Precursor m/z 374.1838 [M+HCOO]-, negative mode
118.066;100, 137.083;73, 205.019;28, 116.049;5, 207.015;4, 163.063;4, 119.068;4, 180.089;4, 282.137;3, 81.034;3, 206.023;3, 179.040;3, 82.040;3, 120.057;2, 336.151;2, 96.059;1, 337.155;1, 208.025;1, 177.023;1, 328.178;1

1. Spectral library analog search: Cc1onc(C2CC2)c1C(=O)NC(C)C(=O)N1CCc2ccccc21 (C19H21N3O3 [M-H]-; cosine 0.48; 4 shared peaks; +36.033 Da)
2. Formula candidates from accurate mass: C9H25ClFN9O (+0.4 ppm), C17H23N5O2 (+1.3 ppm), C11H25F2N5O4 (-5.7 ppm); 26 CHNOPSFCl formulas within 10 ppm
3. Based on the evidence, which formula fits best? C17H23N5O2
4. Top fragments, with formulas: 282.137 C15H16N5O-; 163.063 C7H7N4O-; 137.083 C6H9N4-; 118.066 C8H8N-; 81.034 C5H5O-
5. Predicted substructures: urea, benzene ring
6. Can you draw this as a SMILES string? CCOC(CNC(=O)NC1CCc2ncnn2C1)c1ccccc1
7. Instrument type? Bruker timsTOF Pro 2
8. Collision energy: 40 eV
9. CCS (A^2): 194.3
